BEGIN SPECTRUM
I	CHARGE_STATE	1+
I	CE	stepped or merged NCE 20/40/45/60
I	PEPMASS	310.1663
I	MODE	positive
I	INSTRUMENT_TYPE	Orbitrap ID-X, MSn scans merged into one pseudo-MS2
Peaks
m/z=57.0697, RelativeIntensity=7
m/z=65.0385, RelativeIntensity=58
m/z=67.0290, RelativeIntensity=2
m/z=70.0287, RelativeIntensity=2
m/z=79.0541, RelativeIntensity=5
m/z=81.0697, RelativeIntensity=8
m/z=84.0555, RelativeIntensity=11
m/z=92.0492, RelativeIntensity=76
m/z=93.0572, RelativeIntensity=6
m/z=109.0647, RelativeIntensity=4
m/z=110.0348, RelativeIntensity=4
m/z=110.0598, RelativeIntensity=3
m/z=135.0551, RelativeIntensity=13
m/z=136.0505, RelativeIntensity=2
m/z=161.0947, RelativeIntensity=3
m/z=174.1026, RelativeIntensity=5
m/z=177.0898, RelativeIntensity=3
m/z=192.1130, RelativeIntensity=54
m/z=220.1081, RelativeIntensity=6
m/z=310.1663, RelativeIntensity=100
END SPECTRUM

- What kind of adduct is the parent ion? [M+H]+
- Formulas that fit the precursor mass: C17H19N5O (+0.2 ppm), C17H27NS2 (+1.7 ppm), C9H23N7O3S (+2.3 ppm), C14H20FN5O2 (-3.5 ppm), C16H23NO5 (+4.5 ppm); 10 CHNOPSFCl formulas within 5 ppm
- What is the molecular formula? C17H19N5O
- Substructure-indicative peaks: 57.0697 = butyl cation
- Give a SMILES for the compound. CC(C)(C)c1cc(C(=O)NCc2cccnc2)nc2ccnn12
- Identified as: 7-TERT-BUTYL-N-[(PYRIDIN-3-YL)METHYL]PYRAZOLO[1,5-A]PYRIMIDINE-5-CARBOXAMIDE
